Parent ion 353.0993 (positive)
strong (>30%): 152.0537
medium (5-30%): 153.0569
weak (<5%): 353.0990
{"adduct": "[M+H]+", "neutral_mass": "352.0915", "candidate_formulas": "C16H20N2O3S2 (+1.4 ppm), C11H12F4N6O3 (+3.8 ppm), C9H12ClF3N10 (+9.4 ppm), C12H24Cl2F2N2OS (-9.7 ppm); 120 CHNOPSFCl formulas within 10 ppm", "formula": "C16H20N2O3S2", "fragments": "152.0537 C8H10NS+", "smiles": "COCc1cccc(S(=O)(=O)NC2(c3nccs3)CCCC2)c1", "instrument": "Bruker timsTOF Pro 2", "collision_energy": "20 eV", "ccs": "177.8"}
